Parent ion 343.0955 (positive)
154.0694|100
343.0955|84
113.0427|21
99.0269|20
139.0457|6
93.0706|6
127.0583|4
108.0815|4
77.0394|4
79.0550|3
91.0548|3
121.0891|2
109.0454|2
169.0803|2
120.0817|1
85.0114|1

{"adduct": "[M+H]+", "candidate_formulas": "C15H19FN2O2S2 (+3.0 ppm), C17H17F3O2S (-5.6 ppm), C9H20Cl2N8S (-7.7 ppm); 100 CHNOPSFCl formulas within 10 ppm", "formula": "C15H19FN2O2S2", "smiles": "c1(F)cccc(C)c1S(=O)(=O)NCc1nc(C(C)(C)C)cs1", "instrument": "Bruker timsTOF Pro 2", "collision_energy": "stepped 20/40/60 eV", "ccs": "176.2"}
